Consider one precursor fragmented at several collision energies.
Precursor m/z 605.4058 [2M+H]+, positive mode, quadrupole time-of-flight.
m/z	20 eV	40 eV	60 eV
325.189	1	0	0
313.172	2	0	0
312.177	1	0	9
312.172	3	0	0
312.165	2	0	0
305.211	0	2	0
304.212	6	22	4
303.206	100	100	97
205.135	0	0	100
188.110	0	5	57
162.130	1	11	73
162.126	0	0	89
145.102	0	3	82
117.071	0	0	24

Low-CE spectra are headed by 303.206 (C18H27N2O2+); high-CE spectra are headed by 205.135 (C12H17N2O+).
Q: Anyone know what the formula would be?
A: C18H26N2O2
Q: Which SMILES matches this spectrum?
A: O=C(NC1CCC(O)CC1)N1CCC(Cc2ccccc2)C1
Q: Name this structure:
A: 3-benzyl-N-[(1r,4r)-4-hydroxycyclohexyl]pyrrolidine-1-carboxamide
